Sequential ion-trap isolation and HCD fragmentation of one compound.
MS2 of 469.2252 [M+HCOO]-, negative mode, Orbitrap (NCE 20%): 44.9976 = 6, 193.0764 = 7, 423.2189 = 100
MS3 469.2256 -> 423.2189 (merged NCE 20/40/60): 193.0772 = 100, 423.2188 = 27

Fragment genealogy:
C28H29N4O3- -(CH2O2)-> C27H27N4O-
{"formula": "C27H28N4O", "smiles": "O=C(NCc1ccccc1)C(C1CCNCC1)n1c(-c2ccccc2)nc2ccccc21"}
